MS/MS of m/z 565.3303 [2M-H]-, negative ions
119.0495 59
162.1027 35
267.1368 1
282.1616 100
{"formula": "C17H21N3O", "fragments": "282.1616 C17H20N3O-; 162.1027 C9H12N3-; 119.0495 C8H7O-", "smiles": "CC(Nc1ncnc2c1CCCCC2)c1cccc(O)c1", "instrument": "Bruker timsTOF Pro 2", "collision_energy": "60 eV", "ccs": "228.7"}
